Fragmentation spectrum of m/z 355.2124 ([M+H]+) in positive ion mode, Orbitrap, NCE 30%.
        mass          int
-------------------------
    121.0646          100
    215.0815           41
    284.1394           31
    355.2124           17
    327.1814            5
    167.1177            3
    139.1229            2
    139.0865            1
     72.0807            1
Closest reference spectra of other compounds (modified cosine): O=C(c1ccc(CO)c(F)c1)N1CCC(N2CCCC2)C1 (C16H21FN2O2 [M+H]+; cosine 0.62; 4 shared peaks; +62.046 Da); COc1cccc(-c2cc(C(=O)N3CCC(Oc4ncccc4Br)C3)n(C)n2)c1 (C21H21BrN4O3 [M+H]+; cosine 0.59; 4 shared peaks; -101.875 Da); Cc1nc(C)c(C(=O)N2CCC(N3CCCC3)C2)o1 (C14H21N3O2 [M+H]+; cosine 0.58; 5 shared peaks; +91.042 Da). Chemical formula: C20H26N4O2. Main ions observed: 327.1814 C18H23N4O2+; 284.1394 C16H18N3O2+; 215.0815 C12H11N2O2+; 167.1177 C9H15N2O+; 121.0646 C8H9O+. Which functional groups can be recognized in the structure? amide; methoxy; tertiary amine; benzene ring; pyrrolidine; pyrazole. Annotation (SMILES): COc1ccc(Cn2cc(C(=O)N3CCC(N4CCCC4)C3)cn2)cc1.
